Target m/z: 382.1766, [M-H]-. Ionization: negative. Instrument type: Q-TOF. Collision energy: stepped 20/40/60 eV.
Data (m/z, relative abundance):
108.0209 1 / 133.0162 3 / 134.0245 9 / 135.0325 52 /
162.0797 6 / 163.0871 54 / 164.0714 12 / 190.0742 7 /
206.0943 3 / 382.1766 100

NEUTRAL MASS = 383.1845
FRAGMENTS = 190.0742 C10H10N2O2-, 164.0714 C9H10NO2-, 163.0871 C9H11N2O-, 162.0797 C9H10N2O-, 135.0325 C7H5NO2-, 134.0245 C7H4NO2-
FORMULA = C21H25N3O4
RDBE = 11
SMILES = CCOc1ccc2c(c1)C(NC(=O)c1c[nH]c(C(=O)N3CCCC3)c1)CCO2
